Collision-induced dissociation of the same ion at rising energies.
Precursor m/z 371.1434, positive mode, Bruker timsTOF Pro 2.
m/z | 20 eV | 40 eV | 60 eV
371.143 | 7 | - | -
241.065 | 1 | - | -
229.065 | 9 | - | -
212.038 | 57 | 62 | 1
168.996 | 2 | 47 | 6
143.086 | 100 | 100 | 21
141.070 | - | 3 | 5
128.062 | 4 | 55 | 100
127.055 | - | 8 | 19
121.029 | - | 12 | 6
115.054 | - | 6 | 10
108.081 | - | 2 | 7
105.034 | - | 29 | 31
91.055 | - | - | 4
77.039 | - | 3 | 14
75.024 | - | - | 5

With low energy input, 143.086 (C11H11+) is the prominent product ion; with high energy input, 128.062 (C10H8+) is.
Question: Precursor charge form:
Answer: [M+H]+
Question: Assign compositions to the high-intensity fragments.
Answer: 212.038 C9H10NO3S+, 168.996 C7H5O3S+, 143.086 C11H11+, 128.062 C10H8+, 127.055 C10H7+, 105.034 C7H5O+, 77.039 C6H5+
Question: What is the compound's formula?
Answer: C20H22N2O3S
Question: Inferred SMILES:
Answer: CN(C)S(=O)(=O)c1cccc(C(=O)NC2C3CCc4ccccc4C32)c1
